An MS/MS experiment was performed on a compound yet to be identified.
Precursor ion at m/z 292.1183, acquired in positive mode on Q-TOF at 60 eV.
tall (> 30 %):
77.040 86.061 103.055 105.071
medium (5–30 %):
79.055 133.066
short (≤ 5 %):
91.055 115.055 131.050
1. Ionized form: [M+H]+
2. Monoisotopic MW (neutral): 291.1107
3. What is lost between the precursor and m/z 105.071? C7H9NO5
4. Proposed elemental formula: C15H17NO5
5. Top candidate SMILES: O=C(O)C1COCCN1C(=O)C1COc2ccccc2C1
